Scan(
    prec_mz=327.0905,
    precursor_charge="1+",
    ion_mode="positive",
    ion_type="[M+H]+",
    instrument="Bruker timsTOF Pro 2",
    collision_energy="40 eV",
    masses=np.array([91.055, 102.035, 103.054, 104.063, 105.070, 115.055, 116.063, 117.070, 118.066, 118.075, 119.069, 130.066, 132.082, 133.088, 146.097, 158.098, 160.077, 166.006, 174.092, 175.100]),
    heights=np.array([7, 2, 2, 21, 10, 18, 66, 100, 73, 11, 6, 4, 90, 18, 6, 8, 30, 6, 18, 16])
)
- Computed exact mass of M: 326.0822
- Precursor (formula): C18H16ClN2O2+
- What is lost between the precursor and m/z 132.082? C9H6ClNO2
- What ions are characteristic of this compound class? 91.055 = benzyl/tropylium
- Deduce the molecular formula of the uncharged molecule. C18H15ClN2O2
- Moieties: amide, nitrile, benzene ring, aryl chloride
- Best-matching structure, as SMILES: N#Cc1ccc(OCC(=O)N2CCc3ccccc3C2)c(Cl)c1
